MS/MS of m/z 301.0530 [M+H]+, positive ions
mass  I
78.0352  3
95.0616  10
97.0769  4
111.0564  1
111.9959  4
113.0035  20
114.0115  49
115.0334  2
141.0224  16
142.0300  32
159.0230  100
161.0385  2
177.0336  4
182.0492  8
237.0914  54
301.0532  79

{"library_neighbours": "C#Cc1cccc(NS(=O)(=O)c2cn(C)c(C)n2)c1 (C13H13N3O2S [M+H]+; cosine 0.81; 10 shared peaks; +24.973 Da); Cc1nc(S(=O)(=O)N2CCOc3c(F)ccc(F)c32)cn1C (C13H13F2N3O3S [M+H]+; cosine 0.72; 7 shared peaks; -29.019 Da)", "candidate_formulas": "C10H18Cl2N2O2S (-2.9 ppm), C11H13ClN4O2S (+3.2 ppm), C9H12F3N2O4P (-9.8 ppm); 66 CHNOPSFCl formulas within 10 ppm", "formula": "C11H13ClN4O2S", "groups": "sulfonamide, pyridine, imidazole, aryl chloride", "smiles": "Cc1nc(S(=O)(=O)N(C)c2ccc(Cl)cn2)cn1C", "instrument": "Bruker timsTOF Pro 2", "collision_energy": "20/40/60 eV combined", "ccs": "162.9"}
